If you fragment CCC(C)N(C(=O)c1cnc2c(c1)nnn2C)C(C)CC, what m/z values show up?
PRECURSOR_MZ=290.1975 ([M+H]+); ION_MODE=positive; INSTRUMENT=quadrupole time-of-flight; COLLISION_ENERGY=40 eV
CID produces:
Masse 78.034 Int. 4 = C5H4N+;
Masse 80.050 Int. 12 = C5H6N+;
Masse 92.037 Int. 46;
Masse 105.045 Int. 18;
Masse 106.030 Int. 2;
Masse 107.061 Int. 100;
Masse 119.024 Int. 3;
Masse 132.056 Int. 15;
Masse 133.041 Int. 66;
Masse 134.059 Int. 4;
Masse 135.067 Int. 3 = C6H7N4+;
Masse 150.066 Int. 3;
Masse 160.063 Int. 3 = C7H6N5+;
Masse 163.062 Int. 12 = C7H7N4O+;
Masse 178.073 Int. 56 = C7H8N5O+;
Masse 234.135 Int. 15 = C11H16N5O+
CCS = 171.2
